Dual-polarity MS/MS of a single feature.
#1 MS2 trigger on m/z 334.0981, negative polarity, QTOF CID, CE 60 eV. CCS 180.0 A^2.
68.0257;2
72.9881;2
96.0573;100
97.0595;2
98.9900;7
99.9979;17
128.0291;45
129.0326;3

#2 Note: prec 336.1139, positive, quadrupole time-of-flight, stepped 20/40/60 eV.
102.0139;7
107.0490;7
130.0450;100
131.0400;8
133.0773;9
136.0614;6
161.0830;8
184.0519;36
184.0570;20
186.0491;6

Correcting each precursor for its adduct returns 335.1054 from 334.0981 as [M-H]-, 335.1066 from 336.1139 as [M+H]+.
Based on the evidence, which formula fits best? C14H17N5O3S
Annotated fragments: from the [M-H]- precursor, 128.0291 C4H6N3S-, 99.9979 C2H2N3S-, 96.0573 C4H6N3-
Compound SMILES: CCn1cnnc1SCCC(=O)Nc1cccc([N+](=O)[O-])c1C
